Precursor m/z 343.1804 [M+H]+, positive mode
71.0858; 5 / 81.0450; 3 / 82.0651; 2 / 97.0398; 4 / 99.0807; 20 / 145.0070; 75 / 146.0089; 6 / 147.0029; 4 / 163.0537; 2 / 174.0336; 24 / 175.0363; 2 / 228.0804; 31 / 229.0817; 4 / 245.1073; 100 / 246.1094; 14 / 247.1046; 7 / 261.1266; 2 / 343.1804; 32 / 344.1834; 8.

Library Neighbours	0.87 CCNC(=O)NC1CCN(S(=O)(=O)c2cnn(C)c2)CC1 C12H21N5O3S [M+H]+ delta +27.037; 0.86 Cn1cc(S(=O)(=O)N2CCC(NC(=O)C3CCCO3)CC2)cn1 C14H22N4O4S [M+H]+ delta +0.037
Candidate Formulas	C15H26N4O3S (+1.6 ppm), C14H28ClFN2O4 (+2.8 ppm), C15H31FO3S2 (+9.5 ppm); 45 CHNOPSFCl formulas within 10 ppm
Formula	C15H26N4O3S
Precursor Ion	C15H27N4O3S+
Fragments	245.1073 C9H17N4O2S+; 228.0804 C9H14N3O2S+; 145.0070 C4H5N2O2S+; 99.0807 C6H11O+; 71.0858 C5H11+
Smiles	Cn1cc(S(=O)(=O)N2CCC(NC(=O)CC(C)(C)C)CC2)cn1
Instrument	Bruker timsTOF Pro 2
Collision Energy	stepped 20/40/60 eV
Ccs	179.3
